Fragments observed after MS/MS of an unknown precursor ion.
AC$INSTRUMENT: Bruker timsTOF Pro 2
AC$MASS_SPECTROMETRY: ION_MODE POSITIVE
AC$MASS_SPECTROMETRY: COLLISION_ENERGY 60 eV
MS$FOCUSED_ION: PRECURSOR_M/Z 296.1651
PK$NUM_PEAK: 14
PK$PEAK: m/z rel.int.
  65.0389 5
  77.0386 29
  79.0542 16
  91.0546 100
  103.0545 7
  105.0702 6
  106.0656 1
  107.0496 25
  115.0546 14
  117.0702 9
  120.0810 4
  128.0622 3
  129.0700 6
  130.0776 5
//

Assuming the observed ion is [M+H]+, M is 296.1651 - 1.0073 = 295.1578 Da.
My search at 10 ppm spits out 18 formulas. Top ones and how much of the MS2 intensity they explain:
C16H22FNO3 -1.9 ppm, 100%
C19H21NO2 +2.0 ppm, 100%
C14H22ClN5 +4.9 ppm, 100%
C12H18FN7O +7.2 ppm, 100%
C16H25NO2S -9.4 ppm, 100%
Both C19H21NO2 and C14H22ClN5 account for the product ions equally. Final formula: C19H21NO2 (+2.0 ppm, RDBE 10).
Sub-formulas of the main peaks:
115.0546 C9H7+, loss of C10H15NO2
107.0496 C7H7O+, loss of C12H15NO
91.0546 C7H7+, loss of C12H15NO2; benzyl/tropylium
79.0542 C6H7+, loss of C13H15NO2
77.0386 C6H5+, loss of C13H17NO2; phenyl
Match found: C19H21NO2 / O=C(Cc1ccccc1O)NC(Cc1ccccc1)C1CC1
